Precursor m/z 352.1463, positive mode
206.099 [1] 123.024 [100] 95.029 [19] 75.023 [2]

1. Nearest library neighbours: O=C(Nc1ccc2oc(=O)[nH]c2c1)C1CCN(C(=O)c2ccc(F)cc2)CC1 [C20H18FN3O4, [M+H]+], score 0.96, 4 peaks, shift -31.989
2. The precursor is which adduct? [M+H]+
3. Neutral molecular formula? C20H18FN3O2
4. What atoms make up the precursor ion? C20H19FN3O2+
5. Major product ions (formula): 123.024 C7H4FO+; 95.029 C6H4F+
6. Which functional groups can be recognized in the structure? amide, nitrile, benzene ring, piperidine, aryl fluoride
7. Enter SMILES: O=C(c1ccc(F)cc1)N1CCC(C(=O)Nc2ccc(C#N)cc2)CC1
8. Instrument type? Bruker timsTOF Pro 2
9. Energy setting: 40 eV
10. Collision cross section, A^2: 192.9
